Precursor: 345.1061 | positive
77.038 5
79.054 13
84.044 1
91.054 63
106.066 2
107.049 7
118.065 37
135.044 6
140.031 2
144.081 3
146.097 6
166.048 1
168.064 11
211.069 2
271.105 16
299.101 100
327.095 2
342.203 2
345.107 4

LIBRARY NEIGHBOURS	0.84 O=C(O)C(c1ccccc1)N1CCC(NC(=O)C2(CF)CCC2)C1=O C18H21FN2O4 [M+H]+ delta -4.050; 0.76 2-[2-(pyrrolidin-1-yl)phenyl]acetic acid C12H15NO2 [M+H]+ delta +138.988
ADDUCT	[M+H]+
FORMULA	C15H15F3N2O4
PRECURSOR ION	C15H16F3N2O4+
FRAGMENTS	299.101 C14H14F3N2O2+, 118.065 C8H8N+, 91.054 C7H7+
RDBE	8
SMILES	O=C(CC(F)(F)F)NC1CCN(C(C(=O)O)c2ccccc2)C1=O
INSTRUMENT	Bruker timsTOF Pro 2
COLLISION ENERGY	stepped 20/40/60 eV
CCS	173.3
